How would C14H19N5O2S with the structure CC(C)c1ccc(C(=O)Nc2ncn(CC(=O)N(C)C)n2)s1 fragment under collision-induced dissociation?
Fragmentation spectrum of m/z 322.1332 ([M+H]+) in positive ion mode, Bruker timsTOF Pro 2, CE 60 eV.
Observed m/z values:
85.011 407 <C4H5S+> / 91.055 999 / 97.011 328 / 110.019 849 <C6H6S+> / 125.043 535 <C7H9S+> / 138.014 390 / 153.038 719 <C8H9OS+> / 288.091 298 <C13H14N5OS+>
CCS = 181.6
